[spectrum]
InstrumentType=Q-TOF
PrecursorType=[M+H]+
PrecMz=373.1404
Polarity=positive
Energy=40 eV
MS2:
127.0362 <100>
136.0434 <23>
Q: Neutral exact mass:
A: 372.1319
Q: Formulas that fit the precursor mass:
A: C17H22F2N2O3S (+3.2 ppm), C15H19F3N6S (-3.4 ppm), C17H17FN6O3 (-4.0 ppm), C17H19F3N2O4 (+9.2 ppm); 105 CHNOPSFCl formulas within 10 ppm
Q: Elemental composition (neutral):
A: C17H22F2N2O3S
Q: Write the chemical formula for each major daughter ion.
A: 136.0434 C4H10NO2S+; 127.0362 C7H5F2+
Q: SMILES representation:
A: O=C(N1CCS(=O)(=O)CC1)N(Cc1c(F)cccc1F)C1CCCC1
